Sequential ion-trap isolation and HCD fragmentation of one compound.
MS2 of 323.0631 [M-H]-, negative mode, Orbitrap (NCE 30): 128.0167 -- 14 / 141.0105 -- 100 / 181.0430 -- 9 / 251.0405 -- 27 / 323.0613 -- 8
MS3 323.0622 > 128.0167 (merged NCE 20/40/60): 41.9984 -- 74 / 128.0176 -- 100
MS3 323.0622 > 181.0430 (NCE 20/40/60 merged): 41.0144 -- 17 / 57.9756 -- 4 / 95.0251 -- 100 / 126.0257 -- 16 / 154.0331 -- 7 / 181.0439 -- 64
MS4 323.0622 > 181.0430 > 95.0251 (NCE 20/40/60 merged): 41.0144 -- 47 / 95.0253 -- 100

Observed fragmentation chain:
C15H16ClN2O2S- -(C5H6N2OS)-> C10H10ClO-
- Give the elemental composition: C15H17ClN2O2S
- In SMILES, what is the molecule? c1(C)cc(Cl)ccc1OC(C)C(=O)Nc1nc(C)c(C)s1
